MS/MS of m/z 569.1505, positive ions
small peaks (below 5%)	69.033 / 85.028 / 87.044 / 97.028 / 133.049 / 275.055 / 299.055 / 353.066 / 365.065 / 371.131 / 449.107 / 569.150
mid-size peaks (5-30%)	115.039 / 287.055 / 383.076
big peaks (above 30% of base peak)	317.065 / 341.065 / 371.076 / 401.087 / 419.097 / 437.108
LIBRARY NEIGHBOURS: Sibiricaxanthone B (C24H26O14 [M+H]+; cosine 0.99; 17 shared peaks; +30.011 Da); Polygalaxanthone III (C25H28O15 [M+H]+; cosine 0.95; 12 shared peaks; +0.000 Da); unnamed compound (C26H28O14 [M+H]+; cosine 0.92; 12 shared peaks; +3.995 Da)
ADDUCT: [M+H]+
FORMULA: C25H28O15
FRAGMENTS: 437.108 C20H21O11+; 419.097 C20H19O10+; 401.087 C20H17O9+; 383.076 C20H15O8+; 371.076 C19H15O8+; 341.065 C18H13O7+; 317.065 C16H13O7+; 287.055 C15H11O6+
CLASS: Benzopyrans
NP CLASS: Shikimates and Phenylpropanoids > Xanthones > Plant xanthones
NAME: Polygalaxanthone XI
SMILES: c12cc(O)c(C3OC(CO)C(O)C(O)C3OC3OCC(O)(CO)C3O)c(O)c1c(=O)c1cc(OC)c(O)cc1o2
REPORTED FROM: Polygala tenuifolia
INSTRUMENT: Orbitrap ID-X
COLLISION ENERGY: NCE 20%
